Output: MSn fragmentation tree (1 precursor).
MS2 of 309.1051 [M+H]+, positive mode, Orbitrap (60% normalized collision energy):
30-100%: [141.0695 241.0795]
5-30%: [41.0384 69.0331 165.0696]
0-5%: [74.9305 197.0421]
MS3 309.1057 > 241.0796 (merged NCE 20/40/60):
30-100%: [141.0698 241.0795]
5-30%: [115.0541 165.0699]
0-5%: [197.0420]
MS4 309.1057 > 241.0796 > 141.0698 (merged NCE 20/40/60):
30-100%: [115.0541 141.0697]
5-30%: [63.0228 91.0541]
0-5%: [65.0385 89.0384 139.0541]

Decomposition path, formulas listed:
C18H17N2OS+ -(C4H4O)-> C14H13N2S+ -(C3H4N2S)-> C11H9+
Q: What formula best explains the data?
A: C18H16N2OS
Q: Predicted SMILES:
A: O=C(Nc1ncc(Cc2cccc3ccccc23)s1)C1CC1
